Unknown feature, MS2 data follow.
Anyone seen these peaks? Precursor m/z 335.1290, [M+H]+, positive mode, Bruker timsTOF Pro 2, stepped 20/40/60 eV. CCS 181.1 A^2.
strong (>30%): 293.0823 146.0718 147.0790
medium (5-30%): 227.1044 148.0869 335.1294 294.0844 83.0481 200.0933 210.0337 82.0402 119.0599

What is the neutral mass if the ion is [M+H]+? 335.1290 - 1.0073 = 334.1217 Da.
Mass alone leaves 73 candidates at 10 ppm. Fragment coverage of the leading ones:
C14H15F5N4 +0.1 ppm, 95%
C12H12F2N10 +0.8 ppm, 95%
C14H18N6O2S +1.6 ppm, 95%
C13H22N2O6S +5.6 ppm, 95%
Coverage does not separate C14H18N6O2S from C14H15F5N4; the formula is C14H18N6O2S (+1.6 ppm, RDBE 9).
Diagnostic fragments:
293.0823 C11H13N6O2S+, loss of propene (C3H6)
210.0337 C8H8N3O2S+, loss of C6H11N3
148.0869 C8H10N3+, loss of C6H9N3O2S
146.0718 C8H8N3+, loss of C6H11N3O2S
82.0402 C3H4N3+, loss of C11H15N3O2S
Fragment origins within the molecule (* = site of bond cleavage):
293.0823 *n1nccc1NS(=O)(=O)c1cnc2c(c1)c(C)nn2C
210.0337 *S(=O)(=O)c1cnc2c(c1)c(C)nn2C
148.0869 *c1cnc2c(c1)c(C)nn2C
146.0718 *c1cnc2c(c1)c(C)nn2C
Answer: C14H18N6O2S, Cc1nn(C)c2ncc(S(=O)(=O)Nc3ccnn3C(C)C)cc12
